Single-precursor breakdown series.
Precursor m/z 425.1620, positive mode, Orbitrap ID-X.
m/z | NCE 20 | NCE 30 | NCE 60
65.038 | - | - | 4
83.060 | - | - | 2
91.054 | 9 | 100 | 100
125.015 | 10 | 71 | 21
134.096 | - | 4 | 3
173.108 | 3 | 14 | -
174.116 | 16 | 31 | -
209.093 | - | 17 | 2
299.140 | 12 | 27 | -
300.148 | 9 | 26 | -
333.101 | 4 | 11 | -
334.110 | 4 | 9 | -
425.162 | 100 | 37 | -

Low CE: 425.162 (C24H26ClN2O3+) most intense. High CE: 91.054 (C7H7+) most intense.
Adduct: [M+H]+
Fragments: 333.101 C17H18ClN2O3+; 209.093 C10H13N2O3+; 174.116 C11H14N2+; 173.108 C11H13N2+; 125.015 C7H6Cl+; 91.054 C7H7+
Formula: C24H25ClN2O3
Smiles: O=c1cc(CN2CCN(Cc3ccccc3)CC2)occ1OCc1cccc(Cl)c1
